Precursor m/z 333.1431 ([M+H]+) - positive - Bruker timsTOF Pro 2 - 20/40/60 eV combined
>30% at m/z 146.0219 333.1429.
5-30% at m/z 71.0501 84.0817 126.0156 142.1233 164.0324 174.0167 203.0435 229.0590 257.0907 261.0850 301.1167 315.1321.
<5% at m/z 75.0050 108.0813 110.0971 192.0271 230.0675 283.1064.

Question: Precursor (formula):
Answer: C15H20F3N2O3+
Question: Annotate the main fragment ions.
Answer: 315.1321 C15H18F3N2O2+; 261.0850 C11H12F3N2O2+; 146.0219 C6H3F3N+
Question: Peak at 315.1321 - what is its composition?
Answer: C15H18F3N2O2+
Question: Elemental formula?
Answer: C15H19F3N2O3
Question: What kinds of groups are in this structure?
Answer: amide, methoxy, pyridine, morpholine, trifluoromethyl
Question: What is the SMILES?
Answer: COCC1CN(C(=O)c2ccc(C(F)(F)F)cn2)CC(C)(C)O1
